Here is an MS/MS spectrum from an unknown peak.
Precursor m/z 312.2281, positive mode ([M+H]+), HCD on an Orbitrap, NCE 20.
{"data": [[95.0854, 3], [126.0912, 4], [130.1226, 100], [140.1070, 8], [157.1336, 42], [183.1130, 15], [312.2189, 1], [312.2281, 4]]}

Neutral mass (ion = [M+H]+): 312.2281 - 1.0073 = 311.2208 Da.
Entry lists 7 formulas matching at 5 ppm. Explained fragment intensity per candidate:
C16H29N3O3 -0.2 ppm, 100%
C9H29N9OS -2.4 ppm, 91%
C10H30N7O2P +3.1 ppm, 82%
Highest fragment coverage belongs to C16H29N3O3, which deviates by -0.2 ppm and has RDBE 4.
The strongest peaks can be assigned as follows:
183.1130 C9H15N2O2+, loss of C7H15NO
157.1336 C8H17N2O+, loss of C8H13NO2
140.1070 C8H14NO+, loss of C8H16N2O2
130.1226 C7H16NO+, loss of C9H14N2O2
126.0912 C7H12NO+, loss of C9H18N2O2
95.0854 C7H11+, loss of C9H19N3O3
What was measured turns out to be CNC(=O)C1CCC(NC(=O)NC2CCCCC2CO)CC1, i.e. C16H29N3O3.
